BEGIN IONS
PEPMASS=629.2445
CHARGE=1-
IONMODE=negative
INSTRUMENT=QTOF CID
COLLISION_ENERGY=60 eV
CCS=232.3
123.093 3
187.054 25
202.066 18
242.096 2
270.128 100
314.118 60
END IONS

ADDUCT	[2M-H]-
NEUTRAL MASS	315.1253
FORMULA	C13H21N3O4S
FRAGMENTS	314.118 C13H20N3O4S-; 270.128 C12H20N3O2S-; 202.066 C7H12N3O2S-; 187.054 C7H11N2O2S-; 123.093 C7H11N2-
SMILES	CCn1nc(C)c(S(=O)(=O)N2CCC(C(=O)O)CC2)c1C
